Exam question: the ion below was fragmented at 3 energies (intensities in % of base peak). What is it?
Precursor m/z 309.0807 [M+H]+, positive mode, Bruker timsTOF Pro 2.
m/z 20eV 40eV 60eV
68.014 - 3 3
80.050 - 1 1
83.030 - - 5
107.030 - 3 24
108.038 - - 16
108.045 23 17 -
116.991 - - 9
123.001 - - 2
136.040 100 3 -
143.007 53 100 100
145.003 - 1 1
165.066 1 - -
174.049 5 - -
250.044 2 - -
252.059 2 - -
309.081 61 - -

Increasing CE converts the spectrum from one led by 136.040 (C7H6NO2+) to one led by 143.007 (C7H5ClF+).
Fragments: 143.007 C7H5ClF+; 136.040 C7H6NO2+; 108.038 C7H5F+; 107.030 C7H4F+
Formula: C15H14ClFN2O2
Smiles: CN(Cc1c(F)cccc1Cl)C(=O)c1conc1C1CC1
